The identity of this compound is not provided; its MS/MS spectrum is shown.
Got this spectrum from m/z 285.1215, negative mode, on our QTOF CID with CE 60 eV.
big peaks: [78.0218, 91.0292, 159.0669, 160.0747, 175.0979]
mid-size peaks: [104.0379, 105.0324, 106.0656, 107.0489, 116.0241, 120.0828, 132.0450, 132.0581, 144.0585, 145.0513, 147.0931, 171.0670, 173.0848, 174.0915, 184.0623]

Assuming [M-H]-, what neutral mass results? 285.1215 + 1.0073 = 286.1288 Da.
10 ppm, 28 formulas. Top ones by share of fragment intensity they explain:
C12H14N8O -1.0 ppm, 96%
C11H18N4O5 +3.7 ppm, 95%
C9H15FN8O2 -5.0 ppm, 96%
In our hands C12H14N8O and C9H15FN8O2 covered the product ions equally; we went with C12H14N8O (-1.0 ppm, RDBE 10).
Fragment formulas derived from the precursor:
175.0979 C9H11N4-, loss of C3H2N4O
173.0848 C9H9N4-, loss of C3H4N4O
159.0669 C8H7N4-, loss of C4H6N4O
144.0585 C8H6N3-, loss of C4H7N5O
116.0241 C6H2N3-, loss of C6H11N5O
Assigned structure CC(C)c1nnc2ccc(NC(=O)Cn3cnnn3)cn12; molecular formula C12H14N8O.
